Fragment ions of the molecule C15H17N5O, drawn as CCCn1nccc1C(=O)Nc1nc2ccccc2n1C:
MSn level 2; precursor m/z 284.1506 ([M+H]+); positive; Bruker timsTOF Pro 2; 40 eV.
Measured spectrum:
69.045 39 C3H5N2+
95.024 1000 C4H3N2O+
137.071 277 C7H9N2O+
146.071 23 C8H8N3+
148.087 51 C8H10N3+
159.043 46 C8H5N3O+
174.067 662 C9H8N3O+
